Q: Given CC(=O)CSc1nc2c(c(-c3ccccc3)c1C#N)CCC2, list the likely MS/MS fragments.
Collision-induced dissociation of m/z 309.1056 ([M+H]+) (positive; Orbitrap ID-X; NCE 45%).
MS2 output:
strong (>30%): 267.095 [C16H15N2S+] 253.079 [C15H13N2S+]
medium (5-30%): 265.079 [C16H13N2S+] 251.064 [C15H11N2S+] 309.106 [C18H17N2OS+] 252.072 [C15H12N2S+] 240.084 [C15H14NS+]
weak (<5%): 266.087 [C16H14N2S+] 43.018 [C2H3O+] 234.115 224.107 233.108
